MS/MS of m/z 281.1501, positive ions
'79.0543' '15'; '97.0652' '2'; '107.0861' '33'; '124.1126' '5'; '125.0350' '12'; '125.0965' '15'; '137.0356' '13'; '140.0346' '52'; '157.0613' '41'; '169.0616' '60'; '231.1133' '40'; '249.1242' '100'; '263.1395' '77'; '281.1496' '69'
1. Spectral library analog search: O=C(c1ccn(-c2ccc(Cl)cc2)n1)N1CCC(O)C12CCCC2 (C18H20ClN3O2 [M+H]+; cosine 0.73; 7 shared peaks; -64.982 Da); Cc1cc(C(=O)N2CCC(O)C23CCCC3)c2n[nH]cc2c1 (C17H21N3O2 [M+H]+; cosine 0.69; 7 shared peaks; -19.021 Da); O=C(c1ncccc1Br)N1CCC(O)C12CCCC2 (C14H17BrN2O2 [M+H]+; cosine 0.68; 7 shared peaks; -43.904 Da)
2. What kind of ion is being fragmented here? [M+H]+
3. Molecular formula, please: C14H20N2O4
4. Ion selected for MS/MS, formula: C14H21N2O4+
5. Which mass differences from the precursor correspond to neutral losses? H2O (water) to 263.1395, CH4O (methanol) to 249.1242
6. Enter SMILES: COCc1nocc1C(=O)N1CCC(O)C12CCCC2
7. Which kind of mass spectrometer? Bruker timsTOF Pro 2
8. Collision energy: 20 eV
9. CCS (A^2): 161.1
